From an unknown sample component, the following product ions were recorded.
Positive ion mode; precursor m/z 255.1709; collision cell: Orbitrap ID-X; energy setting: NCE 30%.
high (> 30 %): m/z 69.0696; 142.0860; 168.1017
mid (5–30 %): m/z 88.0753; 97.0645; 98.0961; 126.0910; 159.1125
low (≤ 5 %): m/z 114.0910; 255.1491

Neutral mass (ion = [M+H]+): 255.1709 - 1.0073 = 254.1636 Da.
The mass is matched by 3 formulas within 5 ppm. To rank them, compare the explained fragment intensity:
C13H22N2O3 +2.3 ppm, 100%
C11H24F2N2S +3.1 ppm, 27%
C10H23FN2O4 -2.2 ppm, 6%
The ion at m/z 168.1017 discriminates the candidates: C13H22N2O3 gives C9H14NO2+, while C11H24F2N2S offers no subformula.
Assigned: C13H22N2O3; ppm error +2.3; rings + double bonds 4.
Explained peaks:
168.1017 C9H14NO2+, loss of morpholine (C4H9NO)
159.1125 C7H15N2O2+, loss of C6H8O
142.0860 C7H12NO2+, loss of C6H11NO
98.0961 C6H12N+, loss of C7H11NO3
97.0645 C6H9O+, loss of C7H14N2O2
88.0753 C4H10NO+, loss of C9H13NO2
69.0696 C5H9+, loss of C8H14N2O3
Explained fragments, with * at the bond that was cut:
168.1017 *C(=O)CCNC(=O)C1CCCC1
159.1125 *NCCC(=O)N1CCOCC1
142.0860 *CCC(=O)N1CCOCC1
97.0645 *C(=O)C1CCCC1
Assigned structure O=C(NCCC(=O)N1CCOCC1)C1CCCC1; molecular formula C13H22N2O3.
